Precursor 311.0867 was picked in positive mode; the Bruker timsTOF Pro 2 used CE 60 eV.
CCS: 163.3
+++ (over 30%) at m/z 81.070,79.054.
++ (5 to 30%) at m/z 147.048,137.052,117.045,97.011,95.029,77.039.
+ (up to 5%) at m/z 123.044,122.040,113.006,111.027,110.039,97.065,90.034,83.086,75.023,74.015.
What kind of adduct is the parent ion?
[M+H]+
What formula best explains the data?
C14H15FN2O3S
Proposed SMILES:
c1cccc(F)c1-c1noc(CC2CCCS(=O)(=O)C2)n1
